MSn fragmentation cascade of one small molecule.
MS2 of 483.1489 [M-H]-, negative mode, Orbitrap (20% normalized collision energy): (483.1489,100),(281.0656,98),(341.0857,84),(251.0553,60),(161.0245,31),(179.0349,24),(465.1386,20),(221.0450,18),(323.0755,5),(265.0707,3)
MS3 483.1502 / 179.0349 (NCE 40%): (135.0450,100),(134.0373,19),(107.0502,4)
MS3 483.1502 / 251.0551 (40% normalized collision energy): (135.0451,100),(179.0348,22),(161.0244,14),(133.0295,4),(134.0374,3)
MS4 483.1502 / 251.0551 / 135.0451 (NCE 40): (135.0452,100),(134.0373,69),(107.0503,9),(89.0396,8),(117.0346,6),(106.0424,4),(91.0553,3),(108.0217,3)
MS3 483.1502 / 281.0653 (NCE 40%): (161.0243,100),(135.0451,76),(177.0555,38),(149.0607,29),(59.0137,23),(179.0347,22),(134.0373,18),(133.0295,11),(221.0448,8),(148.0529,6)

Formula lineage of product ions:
C22H27O12-, minus C13H20O8 gives C9H7O4-
C22H27O12-, minus C10H16O6 gives C12H11O6-, minus C4H4O4 gives C8H7O2-
C22H27O12-, minus C9H14O5 gives C13H13O7-
Neutral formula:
C22H28O12
What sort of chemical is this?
Cinnamic acids and derivatives / Hydroxycinnamic acids and derivatives
Report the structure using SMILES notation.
CC(COC1OC(COC(=O)C=Cc2ccc(O)c(O)c2)C(O)C(O)C1O)C1(O)COC(=O)C1
